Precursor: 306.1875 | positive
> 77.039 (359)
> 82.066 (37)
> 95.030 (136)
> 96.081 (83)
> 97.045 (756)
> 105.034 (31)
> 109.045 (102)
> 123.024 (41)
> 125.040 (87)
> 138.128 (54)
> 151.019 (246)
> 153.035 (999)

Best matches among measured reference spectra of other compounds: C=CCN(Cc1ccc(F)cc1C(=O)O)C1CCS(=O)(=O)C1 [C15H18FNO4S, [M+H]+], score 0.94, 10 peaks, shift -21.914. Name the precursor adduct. [M+H]+. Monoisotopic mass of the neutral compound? 305.1791. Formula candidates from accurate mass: C11H24FN7S (+1.4 ppm), C18H27NOS (-3.6 ppm), C18H24FNO2 (+3.7 ppm), C8H22F3N7O2 (+5.0 ppm), C13H27N3O3S (+9.5 ppm); 13 CHNOPSFCl formulas within 10 ppm. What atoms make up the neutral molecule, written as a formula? C18H24FNO2. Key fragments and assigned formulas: 153.035 C8H6FO2+; 151.019 C8H4FO2+; 138.128 C9H16N+; 125.040 C7H6FO+; 109.045 C7H6F+; 97.045 C6H6F+; 96.081 C6H10N+; 95.030 C6H4F+. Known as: 2-{[cyclopropyl(4-methylcyclohexyl)amino]methyl}-5-fluorobenzoic acid. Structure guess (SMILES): CC1CCC(N(Cc2ccc(F)cc2C(=O)O)C2CC2)CC1. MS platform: Bruker timsTOF Pro 2. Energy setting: 60 eV. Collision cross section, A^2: 169.4.
